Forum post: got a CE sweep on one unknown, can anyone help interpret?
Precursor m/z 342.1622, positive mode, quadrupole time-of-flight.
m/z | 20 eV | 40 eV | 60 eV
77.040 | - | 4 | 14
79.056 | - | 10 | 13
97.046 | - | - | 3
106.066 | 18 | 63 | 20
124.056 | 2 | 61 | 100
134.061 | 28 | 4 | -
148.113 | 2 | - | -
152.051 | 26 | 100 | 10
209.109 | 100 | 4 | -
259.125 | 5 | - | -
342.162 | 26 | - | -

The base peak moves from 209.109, C11H14FN2O+, at the lowest energy to 124.056, C7H7FN+, at the highest.
Which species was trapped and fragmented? [M+H]+
Assigned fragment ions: 209.109 C11H14FN2O+, 152.051 C8H7FNO+, 124.056 C7H7FN+
Which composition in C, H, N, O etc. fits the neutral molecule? C19H20FN3O2
Structural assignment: NC(=O)c1ccc(CN(C(=O)c2[nH]ccc2C2CC2)C2CC2)c(F)c1
